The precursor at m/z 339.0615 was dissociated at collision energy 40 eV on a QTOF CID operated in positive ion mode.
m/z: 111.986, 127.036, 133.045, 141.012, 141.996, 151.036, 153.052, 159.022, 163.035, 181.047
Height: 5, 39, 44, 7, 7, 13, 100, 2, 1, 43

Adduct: [M+H]+
Formula: C15H12F2N2O3S
Smiles: O=C(O)c1csc(CNC(=O)C2CC2c2cc(F)ccc2F)n1
